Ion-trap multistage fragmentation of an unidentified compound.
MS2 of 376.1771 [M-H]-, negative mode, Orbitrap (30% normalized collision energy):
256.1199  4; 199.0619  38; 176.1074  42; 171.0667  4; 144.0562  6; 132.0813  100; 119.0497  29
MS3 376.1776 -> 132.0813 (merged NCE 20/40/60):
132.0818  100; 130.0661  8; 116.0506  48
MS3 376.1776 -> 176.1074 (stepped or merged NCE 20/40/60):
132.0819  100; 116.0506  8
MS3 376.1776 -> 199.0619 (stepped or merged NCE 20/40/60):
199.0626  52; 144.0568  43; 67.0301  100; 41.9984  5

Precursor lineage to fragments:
C21H22N5O2- -(C12H12N4O2)-> C9H10N-
C21H22N5O2- -(C10H8N4O)-> C11H14NO-
C21H22N5O2- -(C11H15NO)-> C10H7N4O-
- Identify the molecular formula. C21H23N5O2
- Molecular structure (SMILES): C1(C)CN(C(=O)NCc2ccc(-n3ccnc3)nc2)CC(c2ccccc2)O1
